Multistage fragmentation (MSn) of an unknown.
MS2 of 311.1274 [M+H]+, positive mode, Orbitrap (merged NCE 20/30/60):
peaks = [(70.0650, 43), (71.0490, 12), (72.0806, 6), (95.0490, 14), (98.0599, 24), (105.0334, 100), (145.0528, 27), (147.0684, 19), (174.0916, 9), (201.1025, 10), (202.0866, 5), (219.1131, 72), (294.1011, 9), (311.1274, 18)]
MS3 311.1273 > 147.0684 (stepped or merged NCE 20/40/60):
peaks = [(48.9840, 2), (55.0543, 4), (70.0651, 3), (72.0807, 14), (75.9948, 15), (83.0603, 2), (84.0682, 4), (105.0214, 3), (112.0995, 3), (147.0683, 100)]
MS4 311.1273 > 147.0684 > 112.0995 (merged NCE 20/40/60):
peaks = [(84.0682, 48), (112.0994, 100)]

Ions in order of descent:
C14H20ClN4O2+ -(C8H8N2O2)-> C6H12ClN2+ -(Cl)-> C6H12N2+
formula	C14H19ClN4O2
name	Cl-amidine
smiles	NC(=O)C(CCCN=C(N)CCl)NC(=O)c1ccccc1
